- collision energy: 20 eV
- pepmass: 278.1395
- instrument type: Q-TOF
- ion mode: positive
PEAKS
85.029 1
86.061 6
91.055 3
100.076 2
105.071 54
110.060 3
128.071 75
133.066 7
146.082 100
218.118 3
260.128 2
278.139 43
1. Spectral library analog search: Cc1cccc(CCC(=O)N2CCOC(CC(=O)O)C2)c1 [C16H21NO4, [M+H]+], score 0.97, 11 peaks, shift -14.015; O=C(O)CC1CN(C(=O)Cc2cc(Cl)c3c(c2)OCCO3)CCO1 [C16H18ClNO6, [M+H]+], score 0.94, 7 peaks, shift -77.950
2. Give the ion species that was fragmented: [M+H]+
3. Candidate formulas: C12H20FNO5 (-1.2 ppm), C15H19NO4 (+2.9 ppm), C9H20N5O3P (+6.7 ppm), C6H18F3N7S (+9.3 ppm); 16 CHNOPSFCl formulas within 10 ppm
4. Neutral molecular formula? C15H19NO4
5. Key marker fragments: 91.055 = benzyl/tropylium
6. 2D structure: C(=O)(CCc1ccccc1)N1CCOC(CC(=O)O)C1
7. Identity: 2-[4-(3-phenylpropanoyl)morpholin-2-yl]acetic acid
